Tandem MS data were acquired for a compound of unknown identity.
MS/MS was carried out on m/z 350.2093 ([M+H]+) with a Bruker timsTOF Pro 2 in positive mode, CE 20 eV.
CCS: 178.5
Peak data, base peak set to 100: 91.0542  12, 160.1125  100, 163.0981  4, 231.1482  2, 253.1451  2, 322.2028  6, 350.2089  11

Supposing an [M+H]+ ion, M works out to 350.2093 - 1.0073 = 349.2020 Da.
Mass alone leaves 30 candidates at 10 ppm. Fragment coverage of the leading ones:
C19H23N7 +1.5 ppm, 100%
C16H24FN7O -1.8 ppm, 93%
C18H28ClN5 -3.7 ppm, 93%
C18H27N3O4 +5.3 ppm, 93%
C16H27N7S -8.1 ppm, 93%
Preferred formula C19H23N7 -- +1.5 ppm, RDBE 12, strongest fragment support.
Interpreting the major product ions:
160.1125 C11H14N+, loss of C8H10N6
91.0542 C7H7+, loss of C12H17N7; benzyl/tropylium
Fragment-to-structure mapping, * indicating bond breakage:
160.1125 *C1CCCN1Cc1ccccc1
91.0542 *Cc1ccccc1
Name: 1-benzyl-1'-{[1,2,3,4]tetrazolo[1,5-b]pyridazin-6-yl}-2,2'-bipyrrolidine; Formula: C19H23N7; SMILES: c1ccc(CN2CCCC2C2CCCN2c2ccc3nnnn3n2)cc1
